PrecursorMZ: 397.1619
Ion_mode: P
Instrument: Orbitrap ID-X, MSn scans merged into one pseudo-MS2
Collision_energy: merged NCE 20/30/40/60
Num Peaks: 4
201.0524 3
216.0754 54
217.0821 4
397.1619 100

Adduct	[M+Na]+
Formula	C21H26O6
Precursor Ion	C21H26NaO6+
Fragments	216.0754 C11H13NaO3+, 201.0524 C10H10NaO3+
Class	Lignans, neolignans and related compounds
Smiles	C=CCc1cc(OC)c(OC(C)C(O)c2ccc(O)c(OC)c2)c(OC)c1
Name	Myrislignan
Reported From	Myristica fragrans
